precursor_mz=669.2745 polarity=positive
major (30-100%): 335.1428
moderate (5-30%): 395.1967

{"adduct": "[2M+H]+", "neutral_mass": "334.1351", "formula": "C17H22N2O3S", "instrument": "Bruker timsTOF Pro 2", "collision_energy": "20 eV", "ccs": "258.9"}
